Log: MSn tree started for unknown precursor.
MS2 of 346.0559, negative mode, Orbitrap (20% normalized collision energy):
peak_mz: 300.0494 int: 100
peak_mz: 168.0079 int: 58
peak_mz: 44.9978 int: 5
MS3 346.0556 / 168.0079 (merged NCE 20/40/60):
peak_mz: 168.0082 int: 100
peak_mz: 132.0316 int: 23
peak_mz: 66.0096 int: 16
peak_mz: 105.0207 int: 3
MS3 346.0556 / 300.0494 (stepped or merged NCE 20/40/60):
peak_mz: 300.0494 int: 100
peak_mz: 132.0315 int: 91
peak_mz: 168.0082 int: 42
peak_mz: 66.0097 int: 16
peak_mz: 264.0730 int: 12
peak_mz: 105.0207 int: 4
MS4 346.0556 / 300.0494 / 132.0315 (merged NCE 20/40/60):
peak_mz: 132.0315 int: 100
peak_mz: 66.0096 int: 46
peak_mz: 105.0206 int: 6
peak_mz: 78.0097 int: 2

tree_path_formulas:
C11H13ClN5O6-, minus C6H10O6 gives C5H3ClN5-
C11H13ClN5O6-, minus CH2O2 gives C10H11ClN5O4-, minus C5H9ClO4 gives C5H2N5-
State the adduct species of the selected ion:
[M+HCOO]-
What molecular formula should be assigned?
C10H12ClN5O4
Natural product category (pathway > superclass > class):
Carbohydrates; Nucleosides
Exam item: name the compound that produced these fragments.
2-Chloroadenosine
Proposed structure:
Nc1nc(Cl)nc2c1ncn2C1OC(CO)C(O)C1O
Anyone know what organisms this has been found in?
Ophiocordyceps sinensis
